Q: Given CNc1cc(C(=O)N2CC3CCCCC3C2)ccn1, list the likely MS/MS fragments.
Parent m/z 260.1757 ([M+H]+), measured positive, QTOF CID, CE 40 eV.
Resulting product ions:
intense (30-100%): 109.0765 [C6H9N2+], 137.0715 [C7H9N2O+], 260.1764 [C15H22N3O+]
moderate (5-30%): 80.0494 [C5H6N+], 94.0531 [C5H6N2+], 107.0608 [C6H7N2+], 108.0687 [C6H8N2+], 124.1127 [C8H14N+]
Collision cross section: 170.2
